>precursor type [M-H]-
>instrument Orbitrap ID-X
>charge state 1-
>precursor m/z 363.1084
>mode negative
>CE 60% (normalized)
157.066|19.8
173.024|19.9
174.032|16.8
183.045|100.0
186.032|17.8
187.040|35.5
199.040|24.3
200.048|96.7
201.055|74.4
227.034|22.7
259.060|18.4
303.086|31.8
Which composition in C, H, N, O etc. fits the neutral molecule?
C18H20O8
Functional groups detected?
ester; ketone; phenol; alcohol; methoxy; benzene ring
Candidate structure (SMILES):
COC(=O)CC1CC2(C(=O)c3c(O)cccc3C2(O)C(=O)OC)C(C)O1
